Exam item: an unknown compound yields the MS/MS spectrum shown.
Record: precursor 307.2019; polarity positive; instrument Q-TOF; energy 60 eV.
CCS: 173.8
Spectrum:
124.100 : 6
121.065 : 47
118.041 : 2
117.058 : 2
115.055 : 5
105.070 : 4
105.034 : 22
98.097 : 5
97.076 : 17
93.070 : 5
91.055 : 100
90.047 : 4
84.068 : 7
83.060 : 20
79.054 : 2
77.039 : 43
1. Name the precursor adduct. [M+H]+
2. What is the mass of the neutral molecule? 306.1943
3. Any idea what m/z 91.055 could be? C7H7+
4. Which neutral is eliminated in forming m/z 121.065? C9H18N2O2
5. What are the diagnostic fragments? 91.055 = benzyl/tropylium; 77.039 = phenyl
6. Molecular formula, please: C17H26N2O3
7. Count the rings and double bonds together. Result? 6
8. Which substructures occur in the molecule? amide; alcohol; methoxy; tertiary amine; benzene ring; piperazine
9. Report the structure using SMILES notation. COC(C(=O)N1CCN(CC(C)(C)O)CC1)c1ccccc1
